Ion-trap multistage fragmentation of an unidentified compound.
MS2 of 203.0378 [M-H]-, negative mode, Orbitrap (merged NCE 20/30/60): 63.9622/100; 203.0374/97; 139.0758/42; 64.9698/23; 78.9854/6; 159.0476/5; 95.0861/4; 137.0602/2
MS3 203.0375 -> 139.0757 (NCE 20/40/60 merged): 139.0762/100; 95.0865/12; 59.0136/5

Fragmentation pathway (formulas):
C8H11O4S- -(O2S)-> C8H11O2-
Write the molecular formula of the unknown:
C8H12O4S
Annotation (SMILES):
O=C(O)C1CC12CCS(=O)(=O)CC2
